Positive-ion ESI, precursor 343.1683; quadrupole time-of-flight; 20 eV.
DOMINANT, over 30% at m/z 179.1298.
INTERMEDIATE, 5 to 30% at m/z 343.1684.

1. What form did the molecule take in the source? [M+H]+
2. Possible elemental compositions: C17H19FN6O (+1.7 ppm), C14H31O5PS (-5.7 ppm), C14H23FN6OS (-8.1 ppm), C14H29ClFN2O2P (-8.5 ppm); 54 CHNOPSFCl formulas within 10 ppm
3. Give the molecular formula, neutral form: C17H19FN6O
4. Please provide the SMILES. Fc1ccccc1-c1noc(CN2CCCC(Cn3cncn3)C2)n1
